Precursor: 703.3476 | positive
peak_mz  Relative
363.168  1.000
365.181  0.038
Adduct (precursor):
[2M+Na]+
Exact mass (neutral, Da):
340.1787
Which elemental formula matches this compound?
C20H24N2O3
Which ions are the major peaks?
363.168 C20H24N2NaO3+
Instrument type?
Bruker timsTOF Pro 2
Collision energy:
20 eV
Collision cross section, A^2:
254.0
